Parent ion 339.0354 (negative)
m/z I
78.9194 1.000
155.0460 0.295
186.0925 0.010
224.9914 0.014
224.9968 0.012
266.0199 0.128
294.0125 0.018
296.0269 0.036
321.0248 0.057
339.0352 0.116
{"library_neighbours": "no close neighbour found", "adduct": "[M-H]-", "neutral_mass": "340.0423", "formula": "C14H17BrN2O3", "diagnostic_ions": "78.9194 = bromide", "smiles": "c1(Br)ccc(CC)c(C(=O)NC2(C(N)=O)CCOC2)c1", "instrument": "Bruker timsTOF Pro 2", "collision_energy": "40 eV", "ccs": "169.6"}
